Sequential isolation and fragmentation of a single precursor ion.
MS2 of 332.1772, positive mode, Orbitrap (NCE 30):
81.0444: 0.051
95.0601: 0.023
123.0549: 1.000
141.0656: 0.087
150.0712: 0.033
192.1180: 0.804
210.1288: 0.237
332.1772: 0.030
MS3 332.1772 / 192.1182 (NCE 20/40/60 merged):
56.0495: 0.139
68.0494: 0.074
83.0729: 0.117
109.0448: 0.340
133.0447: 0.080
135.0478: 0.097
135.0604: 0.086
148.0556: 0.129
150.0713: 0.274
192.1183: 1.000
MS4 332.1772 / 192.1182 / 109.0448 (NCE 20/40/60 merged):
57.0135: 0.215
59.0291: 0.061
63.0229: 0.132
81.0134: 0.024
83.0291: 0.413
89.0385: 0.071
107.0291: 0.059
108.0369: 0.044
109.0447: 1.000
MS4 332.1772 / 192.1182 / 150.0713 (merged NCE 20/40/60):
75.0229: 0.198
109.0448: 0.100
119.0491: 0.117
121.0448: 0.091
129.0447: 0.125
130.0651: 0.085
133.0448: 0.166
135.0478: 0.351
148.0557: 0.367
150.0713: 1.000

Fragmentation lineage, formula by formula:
C18H23FN3O2+, minus C6H8N2O2 gives C12H15FN+, minus C5H9N gives C7H6F+
C18H23FN3O2+, minus C6H8N2O2 gives C12H15FN+, minus C3H6 gives C9H9FN+
Identify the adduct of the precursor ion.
[M+H]+
Molecular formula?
C18H22FN3O2
Structural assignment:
OC1(Cc2ccccc2F)CCN(C(=O)CCc2cnc[nH]2)CC1
